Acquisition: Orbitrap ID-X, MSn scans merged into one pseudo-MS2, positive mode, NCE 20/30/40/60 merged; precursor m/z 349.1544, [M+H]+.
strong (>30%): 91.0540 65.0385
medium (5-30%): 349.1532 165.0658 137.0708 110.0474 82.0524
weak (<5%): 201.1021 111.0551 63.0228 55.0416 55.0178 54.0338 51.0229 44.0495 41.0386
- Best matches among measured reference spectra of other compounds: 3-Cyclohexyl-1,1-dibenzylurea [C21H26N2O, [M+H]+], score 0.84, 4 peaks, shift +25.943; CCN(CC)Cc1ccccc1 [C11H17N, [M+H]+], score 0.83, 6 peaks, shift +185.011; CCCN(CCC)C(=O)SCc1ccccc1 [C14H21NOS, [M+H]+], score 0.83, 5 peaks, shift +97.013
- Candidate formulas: C21H20N2O3 (-0.8 ppm), C14H20N8OS (-2.7 ppm), C21H23ClF2 (+4.3 ppm); 31 CHNOPSFCl formulas within 5 ppm
- What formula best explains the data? C21H20N2O3
- Which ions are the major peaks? 165.0658 C8H9N2O2+, 91.0540 C7H7+, 65.0385 C5H5+
- Interpret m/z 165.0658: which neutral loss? C13H12O
- Anyone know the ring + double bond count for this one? 13
- Any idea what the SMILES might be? CC(Oc1ccccc1)C(=O)Nc1ncccc1OCc1ccccc1
